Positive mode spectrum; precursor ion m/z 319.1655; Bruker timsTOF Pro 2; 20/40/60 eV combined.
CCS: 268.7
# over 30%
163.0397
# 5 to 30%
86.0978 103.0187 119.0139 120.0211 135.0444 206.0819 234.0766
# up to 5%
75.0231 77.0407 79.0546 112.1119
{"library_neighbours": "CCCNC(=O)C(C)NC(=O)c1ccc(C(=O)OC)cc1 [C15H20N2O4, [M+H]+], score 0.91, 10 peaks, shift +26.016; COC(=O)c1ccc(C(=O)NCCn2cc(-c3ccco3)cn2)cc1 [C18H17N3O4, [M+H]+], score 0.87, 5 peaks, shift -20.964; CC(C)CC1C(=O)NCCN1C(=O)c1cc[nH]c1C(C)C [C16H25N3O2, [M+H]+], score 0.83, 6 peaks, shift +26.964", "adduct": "[M+H]+", "neutral_mass": "318.1580", "candidate_formulas": "C9H24ClFN6O3 (-0.1 ppm), C8H24FN6O4P (+0.5 ppm), C17H22N2O4 (+0.8 ppm), C15H21F3N2O2 (+8.5 ppm), C14H26N2O4S (-9.8 ppm); 35 CHNOPSFCl formulas within 10 ppm", "formula": "C17H22N2O4", "fragments": "234.0766 C12H12NO4+, 206.0819 C11H12NO3+, 163.0397 C9H7O3+, 135.0444 C8H7O2+, 120.0211 C7H4O2+, 119.0139 C7H3O2+, 103.0187 C7H3O+, 86.0978 C5H12N+", "smiles": "COC(=O)c1ccc(C(=O)NC(C)C(=O)NC2CCCC2)cc1"}
